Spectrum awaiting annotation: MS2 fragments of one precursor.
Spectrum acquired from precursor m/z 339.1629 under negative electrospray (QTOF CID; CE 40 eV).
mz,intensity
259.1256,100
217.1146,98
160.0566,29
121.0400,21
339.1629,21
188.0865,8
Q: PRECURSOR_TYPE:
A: [M-H]-
Q: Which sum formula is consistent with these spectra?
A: C19H21FN4O
Q: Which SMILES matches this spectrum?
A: O=C(CCc1c[nH]cn1)N1CCC(c2c[nH]c3cc(F)ccc23)CC1
